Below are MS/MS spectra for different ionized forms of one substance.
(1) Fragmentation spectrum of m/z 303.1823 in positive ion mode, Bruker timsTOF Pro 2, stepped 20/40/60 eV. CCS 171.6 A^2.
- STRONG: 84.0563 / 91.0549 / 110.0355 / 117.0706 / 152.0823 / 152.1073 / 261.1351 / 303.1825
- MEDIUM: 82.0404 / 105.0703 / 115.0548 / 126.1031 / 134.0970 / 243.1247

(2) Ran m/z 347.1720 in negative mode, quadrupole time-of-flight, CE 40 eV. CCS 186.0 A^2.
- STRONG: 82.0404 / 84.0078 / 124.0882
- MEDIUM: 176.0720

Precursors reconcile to 302.1750 from 303.1823 as [M+H]+, 302.1738 from 347.1720 as [M+HCOO]-.
formula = C16H22N4O2
fragments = from the [M+HCOO]- precursor, 176.0720 C10H10NO2-, 124.0882 C6H10N3-, 84.0078 C3H2NO2-, 82.0404 C3H4N3-
smiles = CC(C)n1nccc1NC(=O)NC(CO)Cc1ccccc1
